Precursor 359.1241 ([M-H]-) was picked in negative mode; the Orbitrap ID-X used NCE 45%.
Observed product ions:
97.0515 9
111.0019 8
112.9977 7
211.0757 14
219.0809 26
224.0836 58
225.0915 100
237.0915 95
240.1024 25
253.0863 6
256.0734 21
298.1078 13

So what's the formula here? C18H20N2O6. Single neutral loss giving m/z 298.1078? CH3NO2. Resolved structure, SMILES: NC(Cc1ccc(O)c(-c2cc(CC(N)C(=O)O)ccc2O)c1)C(=O)O. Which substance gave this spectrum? L,L-dityrosine.
